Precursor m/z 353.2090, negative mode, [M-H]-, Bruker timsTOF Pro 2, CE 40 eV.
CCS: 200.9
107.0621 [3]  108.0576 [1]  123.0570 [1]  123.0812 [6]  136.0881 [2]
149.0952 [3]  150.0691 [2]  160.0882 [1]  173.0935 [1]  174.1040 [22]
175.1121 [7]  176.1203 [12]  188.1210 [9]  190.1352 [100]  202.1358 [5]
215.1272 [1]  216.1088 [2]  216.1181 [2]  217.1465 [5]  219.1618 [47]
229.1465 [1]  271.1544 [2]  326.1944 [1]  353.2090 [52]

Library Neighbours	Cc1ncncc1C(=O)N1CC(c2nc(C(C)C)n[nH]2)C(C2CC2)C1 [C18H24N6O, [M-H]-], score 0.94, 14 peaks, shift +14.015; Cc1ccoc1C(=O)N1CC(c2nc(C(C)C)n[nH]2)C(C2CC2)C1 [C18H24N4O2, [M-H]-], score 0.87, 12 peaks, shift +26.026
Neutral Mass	354.2168
Candidate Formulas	C19H26N6O (-1.5 ppm), C18H31ClN4O (-6.7 ppm), C18H33ClF2O2 (+7.2 ppm), C16H29F3N2O3 (+9.2 ppm); 35 CHNOPSFCl formulas within 10 ppm
Formula	C19H26N6O
Precursor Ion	C19H25N6O-
Smiles	C1(c2nc(C(C)C)n[nH]2)CN(C(=O)c2cncnc2CC)CC1C1CC1
Name	5-[(3R,4R)-3-cyclopropyl-4-[3-(propan-2-yl)-1H-1,2,4-triazol-5-yl]pyrrolidine-1-carbonyl]-4-ethylpyrimidine
